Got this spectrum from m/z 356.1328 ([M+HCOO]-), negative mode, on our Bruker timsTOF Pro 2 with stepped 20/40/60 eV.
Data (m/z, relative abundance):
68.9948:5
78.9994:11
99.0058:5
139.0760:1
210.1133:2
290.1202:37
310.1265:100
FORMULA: C13H20F3NO4
SMILES: O=C(CCOCC(F)(F)F)NC1CC(O)C12CCOCC2
